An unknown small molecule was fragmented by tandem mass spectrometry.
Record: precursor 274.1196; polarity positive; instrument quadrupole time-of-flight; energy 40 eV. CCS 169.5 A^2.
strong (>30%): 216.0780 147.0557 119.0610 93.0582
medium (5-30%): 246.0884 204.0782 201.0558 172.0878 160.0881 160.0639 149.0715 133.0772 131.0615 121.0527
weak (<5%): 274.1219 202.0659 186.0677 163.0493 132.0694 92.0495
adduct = [M+H]+
neutral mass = 273.1113
precursor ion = C14H16N3O3+
fragments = 216.0780 C11H10N3O2+; 160.0639 C9H8N2O+; 147.0557 C8H7N2O+; 119.0610 C7H7N2+; 93.0582 C6H7N+
formula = C14H15N3O3
rdbe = 9
groups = amide, alcohol, pyridine
name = {1-[2-(2-methylpyridin-4-yl)-1,3-oxazole-4-carbonyl]azetidin-2-yl}methanol
smiles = Cc1cc(-c2nc(C(=O)N3CCC3CO)co2)ccn1
